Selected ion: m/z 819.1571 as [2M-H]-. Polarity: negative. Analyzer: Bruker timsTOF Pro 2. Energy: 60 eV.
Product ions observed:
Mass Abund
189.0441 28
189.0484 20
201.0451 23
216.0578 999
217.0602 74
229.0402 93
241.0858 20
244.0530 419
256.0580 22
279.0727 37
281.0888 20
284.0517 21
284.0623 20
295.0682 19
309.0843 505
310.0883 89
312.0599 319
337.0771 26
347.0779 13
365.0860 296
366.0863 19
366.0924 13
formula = C20H12F2N4O4
smiles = C1CC(=O)N2c3ccc(F)cc3-c3nc(=O)c(-c4ccc(F)cc4)nn3C12C(=O)O
